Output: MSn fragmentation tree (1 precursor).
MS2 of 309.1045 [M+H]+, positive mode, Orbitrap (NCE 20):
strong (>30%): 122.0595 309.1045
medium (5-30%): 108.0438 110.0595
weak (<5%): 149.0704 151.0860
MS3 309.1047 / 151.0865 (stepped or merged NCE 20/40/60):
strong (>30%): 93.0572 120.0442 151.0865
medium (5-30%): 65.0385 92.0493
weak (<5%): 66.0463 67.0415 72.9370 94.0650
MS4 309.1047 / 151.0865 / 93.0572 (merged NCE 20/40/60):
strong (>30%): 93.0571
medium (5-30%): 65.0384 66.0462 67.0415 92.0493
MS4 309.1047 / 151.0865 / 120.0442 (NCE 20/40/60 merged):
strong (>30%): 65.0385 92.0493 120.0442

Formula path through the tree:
C15H15F2N2O3+, minus C7H4F2O2 gives C8H11N2O+, minus C2H4NO gives C6H7N+
C15H15F2N2O3+, minus C7H4F2O2 gives C8H11N2O+, minus CH5N gives C7H6NO+
1. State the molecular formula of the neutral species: C15H14F2N2O3
2. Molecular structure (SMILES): C(=O)(COc1ccc(F)c(F)c1)NCc1cccnc1OC
3. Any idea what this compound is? 2-(3,4-DIFLUOROPHENOXY)-N-[(2-METHOXYPYRIDIN-3-YL)METHYL]ACETAMIDE
